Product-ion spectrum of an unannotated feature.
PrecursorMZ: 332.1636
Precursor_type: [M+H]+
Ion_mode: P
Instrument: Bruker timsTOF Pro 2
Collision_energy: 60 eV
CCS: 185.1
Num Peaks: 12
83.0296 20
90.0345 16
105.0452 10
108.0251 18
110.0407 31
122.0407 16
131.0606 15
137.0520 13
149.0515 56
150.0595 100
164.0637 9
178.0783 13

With [M+H]+ as the ion type, we get M = 332.1636 - 1.0073 = 331.1563.
44 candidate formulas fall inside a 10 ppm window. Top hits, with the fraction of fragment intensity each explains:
C12H19F2N7O2 -1.5 ppm, 100%
C15H18FN7O +1.9 ppm, 100%
C13H23FN5O2P -3.1 ppm, 100%
C12H22FN7OS -8.3 ppm, 100%
Product-ion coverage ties C15H18FN7O with C12H19F2N7O2; formula assigned as C15H18FN7O (+1.9 ppm, RDBE 10).
What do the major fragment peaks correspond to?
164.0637 C8H7FN3+, loss of C7H12N4O
122.0407 C7H5FN+, loss of C8H14N6O
110.0407 C6H5FN+, loss of C9H14N6O
108.0251 C6H3FN+, loss of C9H16N6O
105.0452 C6H5N2+, loss of C9H14FN5O
Candidate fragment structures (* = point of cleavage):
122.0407 *CNc1ccc(F)c(*)c1
110.0407 *Nc1ccc(F)c(*)c1
108.0251 *Nc1ccc(F)c(*)c1
Output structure c1(NCc2noc(C(C)(C)C)n2)ccc(F)c(-n2nnnc2C)c1, formula C15H18FN7O.
